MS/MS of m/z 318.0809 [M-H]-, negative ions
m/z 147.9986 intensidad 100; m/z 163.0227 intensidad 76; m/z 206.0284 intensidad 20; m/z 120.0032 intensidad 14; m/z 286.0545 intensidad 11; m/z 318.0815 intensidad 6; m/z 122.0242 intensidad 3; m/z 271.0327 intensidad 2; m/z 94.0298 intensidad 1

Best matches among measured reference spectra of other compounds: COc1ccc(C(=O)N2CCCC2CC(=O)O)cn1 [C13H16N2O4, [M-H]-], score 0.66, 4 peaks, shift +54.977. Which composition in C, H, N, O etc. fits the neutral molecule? C16H17NO4S. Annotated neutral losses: CH4O (methanol) to 286.0545. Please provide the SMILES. COC(=O)CC1(NC(=O)c2cc3ccc(OC)cc3s2)CC1. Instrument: Bruker timsTOF Pro 2. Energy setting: 20/40/60 eV combined. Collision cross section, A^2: 179.7.
